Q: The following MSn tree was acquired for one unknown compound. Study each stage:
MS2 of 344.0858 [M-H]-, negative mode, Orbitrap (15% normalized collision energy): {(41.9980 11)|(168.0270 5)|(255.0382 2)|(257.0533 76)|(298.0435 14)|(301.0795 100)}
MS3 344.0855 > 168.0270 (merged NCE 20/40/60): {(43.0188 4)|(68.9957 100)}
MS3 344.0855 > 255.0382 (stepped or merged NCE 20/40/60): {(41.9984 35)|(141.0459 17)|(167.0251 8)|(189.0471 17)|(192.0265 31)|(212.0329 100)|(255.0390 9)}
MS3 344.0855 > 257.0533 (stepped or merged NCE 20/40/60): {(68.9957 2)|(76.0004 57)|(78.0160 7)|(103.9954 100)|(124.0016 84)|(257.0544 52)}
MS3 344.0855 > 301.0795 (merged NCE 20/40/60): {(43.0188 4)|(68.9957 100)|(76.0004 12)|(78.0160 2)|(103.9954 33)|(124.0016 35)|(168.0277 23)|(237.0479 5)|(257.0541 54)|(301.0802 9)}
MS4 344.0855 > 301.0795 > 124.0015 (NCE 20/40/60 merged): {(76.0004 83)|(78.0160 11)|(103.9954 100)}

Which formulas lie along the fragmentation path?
C14H13F3N3O4- -(C3H7NO2)-> C11H6F3N2O2-
C14H13F3N3O4- -(CHNO)-> C13H12F3N2O3- -(C10H11NO2)-> C3HF3NO-
{"formula": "C14H14F3N3O4", "smiles": "CCOC(=O)NC1(C(F)(F)F)NC(=O)N(c2ccc(C)cc2)C1=O"}
